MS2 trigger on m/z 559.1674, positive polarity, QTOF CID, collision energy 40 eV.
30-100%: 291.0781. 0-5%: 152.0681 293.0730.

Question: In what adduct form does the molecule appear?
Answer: [2M+Na]+
Question: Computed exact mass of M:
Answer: 268.0882
Question: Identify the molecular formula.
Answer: C12H16N2O3S
Question: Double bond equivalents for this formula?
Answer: 6
Question: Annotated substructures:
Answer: carboxylic acid; amide; piperidine; thiazole
Question: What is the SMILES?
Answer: O=C(O)C1CCCN(C(=O)CCc2nccs2)C1
